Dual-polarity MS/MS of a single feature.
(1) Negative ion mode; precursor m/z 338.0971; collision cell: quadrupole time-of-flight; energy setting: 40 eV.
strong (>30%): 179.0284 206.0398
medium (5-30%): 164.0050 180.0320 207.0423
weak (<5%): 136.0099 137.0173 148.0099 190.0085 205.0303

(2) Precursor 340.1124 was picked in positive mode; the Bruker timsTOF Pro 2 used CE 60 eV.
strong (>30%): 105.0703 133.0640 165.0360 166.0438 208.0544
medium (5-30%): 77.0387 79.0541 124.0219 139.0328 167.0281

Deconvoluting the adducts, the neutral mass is 339.1044 from 338.0971 as [M-H]-; 339.1051 from 340.1124 as [M+H]+.
formula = C18H17N3O2S
fragments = from the [M+H]+ precursor, 208.0544 C9H10N3OS+, 166.0438 C7H8N3S+, 133.0640 C9H9O+, 105.0703 C8H9+, 79.0541 C6H7+
smiles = c1(NC(=O)Cc2ccc(C)cc2)nc2ccc(NC(C)=O)cc2s1
